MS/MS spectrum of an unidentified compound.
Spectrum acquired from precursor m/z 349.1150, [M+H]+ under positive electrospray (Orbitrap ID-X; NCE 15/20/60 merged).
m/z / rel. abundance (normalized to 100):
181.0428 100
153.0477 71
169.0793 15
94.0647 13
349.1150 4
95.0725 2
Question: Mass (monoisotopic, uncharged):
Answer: 348.1079
Question: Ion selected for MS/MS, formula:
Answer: C16H21N4OS2+
Question: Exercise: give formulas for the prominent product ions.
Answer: 181.0428 C8H9N2OS+; 169.0793 C8H13N2S+; 153.0477 C7H9N2S+
Question: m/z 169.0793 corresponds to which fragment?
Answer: C8H13N2S+
Question: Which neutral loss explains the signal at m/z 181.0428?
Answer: C8H12N2S
Question: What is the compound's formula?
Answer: C16H20N4OS2
Question: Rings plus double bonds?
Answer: 9
Question: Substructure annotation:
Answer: amide, thioether, thiazole, pyrimidine
Question: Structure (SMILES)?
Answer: C1Cc2nc(NC(=O)CSc3nc(C)cc(C)n3)sc2CC1C
Question: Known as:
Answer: 2-[(4,6-dimethyl-2-pyrimidinyl)sulfanyl]-N-(6-methyl-4,5,6,7-tetrahydro-1,3-benzothiazol-2-yl)acetamide
